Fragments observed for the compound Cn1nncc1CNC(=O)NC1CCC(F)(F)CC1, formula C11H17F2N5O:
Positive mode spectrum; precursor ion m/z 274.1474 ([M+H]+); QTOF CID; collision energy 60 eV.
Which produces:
large: 97.064 [C6H9O+] 139.062 [C5H7N4O+] | medium: 84.056 [C3H6N3+] 96.056 97.040 [C4H5N2O+] | small: 68.050 [C4H6N+] 77.039 79.055 [C6H7+] 83.061 [C4H7N2+] 99.061 [C6H8F+]
CCS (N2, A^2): 169.8
